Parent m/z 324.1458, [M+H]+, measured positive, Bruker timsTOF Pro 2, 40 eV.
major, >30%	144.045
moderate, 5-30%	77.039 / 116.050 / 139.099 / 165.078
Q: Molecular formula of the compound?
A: C17H17N5O2
Q: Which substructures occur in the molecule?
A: amide, benzene ring
Q: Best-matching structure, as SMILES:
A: Cc1onc(-c2ccccc2)c1C(=O)Nc1nnc(C2CC2)n1C
